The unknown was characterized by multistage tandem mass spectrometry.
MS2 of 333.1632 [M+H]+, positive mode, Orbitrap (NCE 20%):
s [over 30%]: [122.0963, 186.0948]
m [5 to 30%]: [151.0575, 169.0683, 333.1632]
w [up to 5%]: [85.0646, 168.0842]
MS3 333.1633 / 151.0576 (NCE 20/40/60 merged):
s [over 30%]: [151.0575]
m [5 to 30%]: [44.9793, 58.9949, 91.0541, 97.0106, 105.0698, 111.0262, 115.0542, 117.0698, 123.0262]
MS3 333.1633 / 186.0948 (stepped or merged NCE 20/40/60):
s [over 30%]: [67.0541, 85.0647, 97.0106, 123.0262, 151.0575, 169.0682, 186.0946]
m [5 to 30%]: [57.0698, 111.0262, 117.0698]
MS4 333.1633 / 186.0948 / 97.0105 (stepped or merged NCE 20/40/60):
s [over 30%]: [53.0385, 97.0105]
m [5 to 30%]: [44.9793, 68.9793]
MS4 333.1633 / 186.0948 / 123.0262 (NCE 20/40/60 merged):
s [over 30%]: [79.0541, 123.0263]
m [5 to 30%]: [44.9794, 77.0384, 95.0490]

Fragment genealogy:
C18H25N2O2S+, minus C9H14N2O2 gives C9H11S+
C18H25N2O2S+, minus C9H9NO gives C9H16NOS+, minus C4H11NO gives C5H5S+
C18H25N2O2S+, minus C9H9NO gives C9H16NOS+, minus C2H9NO gives C7H7S+
{"formula": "C18H24N2O2S", "smiles": "Cc1ccc(NC(=O)NCCC(CCO)c2cccs2)cc1C"}
